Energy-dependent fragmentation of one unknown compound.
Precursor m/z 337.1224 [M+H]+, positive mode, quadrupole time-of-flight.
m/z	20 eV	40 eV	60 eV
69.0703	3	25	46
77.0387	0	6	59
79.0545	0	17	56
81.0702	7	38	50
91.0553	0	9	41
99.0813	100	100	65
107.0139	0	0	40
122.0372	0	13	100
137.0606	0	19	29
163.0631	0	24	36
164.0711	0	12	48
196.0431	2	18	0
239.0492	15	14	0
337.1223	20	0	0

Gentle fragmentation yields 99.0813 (C6H11O+) as the main ion, while stronger fragmentation makes 122.0372 (C7H6O2+) the main ion.
Question: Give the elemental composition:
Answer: C16H20N2O4S
Question: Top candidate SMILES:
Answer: COc1cc(OC)cc(-c2nnc(SCC3CCOCC3)o2)c1
